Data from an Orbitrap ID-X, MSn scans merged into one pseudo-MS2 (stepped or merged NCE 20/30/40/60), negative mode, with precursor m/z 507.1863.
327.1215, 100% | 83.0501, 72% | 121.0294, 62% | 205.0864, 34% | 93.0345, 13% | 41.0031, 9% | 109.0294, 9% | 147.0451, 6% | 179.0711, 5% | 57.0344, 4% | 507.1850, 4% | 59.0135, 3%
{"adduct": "[M-H]-", "formula": "C25H32O11", "fragments": "205.0864 C12H13O3-; 179.0711 C10H11O3-; 147.0451 C9H7O2-; 121.0294 C7H5O2-; 109.0294 C6H5O2-; 93.0345 C6H5O-; 83.0501 C5H7O-; 41.0031 C2HO-", "np_class": "Shikimates and Phenylpropanoids; Diarylheptanoids; Linear diarylheptanoids", "smiles": "O=C(CCc1ccc(O)c(O)c1)CC(CCc1ccc(O)c(O)c1)OC1OC(CO)C(O)C(O)C1O", "name": "Hirsutanonol5-O-glucoside", "main_family": "Betulaceae"}
